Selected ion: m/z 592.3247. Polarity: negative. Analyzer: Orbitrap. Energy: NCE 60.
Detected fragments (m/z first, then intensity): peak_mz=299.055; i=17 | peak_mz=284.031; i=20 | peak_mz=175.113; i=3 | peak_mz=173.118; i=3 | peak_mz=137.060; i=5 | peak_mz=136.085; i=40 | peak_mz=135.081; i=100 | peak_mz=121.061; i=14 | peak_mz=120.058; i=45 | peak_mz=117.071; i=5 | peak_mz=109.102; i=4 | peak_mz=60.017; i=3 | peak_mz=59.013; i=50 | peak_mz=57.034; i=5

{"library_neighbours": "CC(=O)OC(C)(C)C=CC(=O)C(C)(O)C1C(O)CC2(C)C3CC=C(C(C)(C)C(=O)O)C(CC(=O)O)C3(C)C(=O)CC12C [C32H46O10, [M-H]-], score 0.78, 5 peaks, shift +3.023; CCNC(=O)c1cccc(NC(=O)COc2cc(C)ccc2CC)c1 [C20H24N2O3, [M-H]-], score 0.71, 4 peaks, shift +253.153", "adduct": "[M]-", "formula": "C32H48O10", "diagnostic_ions": "59.013 = acetate or sugar cross-ring ion", "class": "Prenol lipids / Triterpenoids", "np_class": "Terpenoids > Triterpenoids", "smiles": "CC(=O)OC(C)(C)CCC(=O)C(C)(O)C1C(O)CC2(C)C3CC=C(C(C)(C)C(=O)O)C(CC(=O)O)C3(C)C(=O)CC12C", "reported_from": "Trichosanthes cucumeroides"}
